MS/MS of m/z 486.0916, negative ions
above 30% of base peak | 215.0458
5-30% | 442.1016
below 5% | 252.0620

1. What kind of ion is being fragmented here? [M-H]-
2. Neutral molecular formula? C23H16F3N3O6
3. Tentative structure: Cn1c(=O)oc2cc(-n3cc(C(=O)O)c(=O)n(C4CCc5c4cccc5C(F)(F)F)c3=O)ccc21
4. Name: Fulacimstat
5. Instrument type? Orbitrap ID-X
6. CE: NCE 20
